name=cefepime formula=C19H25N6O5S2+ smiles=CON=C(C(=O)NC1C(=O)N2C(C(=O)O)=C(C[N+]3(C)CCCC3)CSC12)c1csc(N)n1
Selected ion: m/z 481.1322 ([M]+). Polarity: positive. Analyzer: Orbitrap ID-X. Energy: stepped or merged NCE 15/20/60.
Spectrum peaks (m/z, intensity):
tall, above 30% of base peak | 86.0962,125.0036,167.0273
medium, 5-30% | 97.0101,112.0212,126.0116,139.0322,140.0160,140.9986,156.0224,324.0583,396.0432
